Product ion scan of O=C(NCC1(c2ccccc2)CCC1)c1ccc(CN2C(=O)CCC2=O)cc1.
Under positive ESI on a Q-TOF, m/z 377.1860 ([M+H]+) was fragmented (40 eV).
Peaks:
# Mass  abundance  assignment
91.0547  100  C7H7+
105.0338  6  C7H5O+
106.0655  8  C7H8N+
112.0399  5  C5H6NO2+
134.0607  28  C8H8NO+
145.1018  6  C11H13+
216.0663  71  C12H10NO3+
233.0927  10  C12H13N2O3+
Ion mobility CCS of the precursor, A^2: 198.8
